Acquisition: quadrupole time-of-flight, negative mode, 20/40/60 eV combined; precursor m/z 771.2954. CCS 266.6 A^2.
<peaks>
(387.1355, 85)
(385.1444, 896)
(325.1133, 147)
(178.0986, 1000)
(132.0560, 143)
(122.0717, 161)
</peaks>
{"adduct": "[2M-H]-", "formula": "C20H23ClN4O2", "fragments": "178.0986 C9H12N3O-, 132.0560 C7H6N3-, 122.0717 C6H8N3-", "smiles": "O=C(Nc1cccnc1N1CCOCC1)NC(c1ccc(Cl)cc1)C1CC1"}
